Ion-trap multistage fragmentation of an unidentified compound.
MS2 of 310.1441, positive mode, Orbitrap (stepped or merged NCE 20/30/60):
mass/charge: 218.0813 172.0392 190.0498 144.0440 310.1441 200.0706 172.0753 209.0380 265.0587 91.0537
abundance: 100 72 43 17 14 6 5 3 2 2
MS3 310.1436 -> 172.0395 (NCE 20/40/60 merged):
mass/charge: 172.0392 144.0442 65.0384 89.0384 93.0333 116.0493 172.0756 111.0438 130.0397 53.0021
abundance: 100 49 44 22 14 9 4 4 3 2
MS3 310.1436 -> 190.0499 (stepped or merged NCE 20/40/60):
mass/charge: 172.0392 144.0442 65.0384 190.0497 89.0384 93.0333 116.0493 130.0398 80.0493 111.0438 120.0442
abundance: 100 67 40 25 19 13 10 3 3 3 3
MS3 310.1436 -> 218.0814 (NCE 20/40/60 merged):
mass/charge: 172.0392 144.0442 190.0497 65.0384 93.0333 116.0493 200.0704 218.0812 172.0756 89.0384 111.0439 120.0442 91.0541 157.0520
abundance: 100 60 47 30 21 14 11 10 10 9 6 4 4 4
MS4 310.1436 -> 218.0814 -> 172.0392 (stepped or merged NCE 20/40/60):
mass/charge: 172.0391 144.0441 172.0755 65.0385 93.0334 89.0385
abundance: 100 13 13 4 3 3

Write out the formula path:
C19H20NO3+ -(C9H14O)-> C10H6NO2+
C19H20NO3+ -(C9H12)-> C10H8NO3+
C19H20NO3+ -(C7H8)-> C12H12NO3+ -(C2H6O)-> C10H6NO2+
{"adduct": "[M+H]+", "formula": "C19H19NO3", "smiles": "C12C=CC(C3CC13)C1C(=O)N(c3ccccc3OCC)C(=O)C21"}
